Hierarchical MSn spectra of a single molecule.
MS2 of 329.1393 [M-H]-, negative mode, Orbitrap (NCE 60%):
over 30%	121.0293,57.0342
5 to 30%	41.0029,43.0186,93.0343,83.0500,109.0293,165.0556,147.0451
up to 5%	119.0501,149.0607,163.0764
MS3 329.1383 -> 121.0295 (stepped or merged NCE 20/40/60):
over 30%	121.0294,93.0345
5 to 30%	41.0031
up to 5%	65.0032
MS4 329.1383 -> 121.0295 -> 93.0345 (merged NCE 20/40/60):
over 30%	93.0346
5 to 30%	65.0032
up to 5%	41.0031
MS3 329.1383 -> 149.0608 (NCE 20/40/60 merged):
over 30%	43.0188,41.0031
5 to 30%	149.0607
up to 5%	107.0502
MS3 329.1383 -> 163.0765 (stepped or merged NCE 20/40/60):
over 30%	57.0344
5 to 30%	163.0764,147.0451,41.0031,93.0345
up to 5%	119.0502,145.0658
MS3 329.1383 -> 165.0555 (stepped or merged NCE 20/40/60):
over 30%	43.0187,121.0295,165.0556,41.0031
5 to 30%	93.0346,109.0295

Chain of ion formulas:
C19H21O5- -(C12H16O3)-> C7H5O2- -(CO)-> C6H5O-
C19H21O5- -(C10H12O3)-> C9H9O2-
C19H21O5- -(C9H10O3)-> C10H11O2-
C19H21O5- -(C10H12O2)-> C9H9O3-
{"formula": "C19H22O5", "np_class": "Shikimates and Phenylpropanoids > Diarylheptanoids", "smiles": "O=C(CCc1ccc(O)cc1)CC(O)CCc1ccc(O)c(O)c1", "name": "(5S)-7-(3,4-dihydroxyphenyl)-5-hydroxy-1-(4-hydroxyphenyl)heptan-3-one", "reported_from": "Curcuma kwangsiensis, Alnus japonica"}
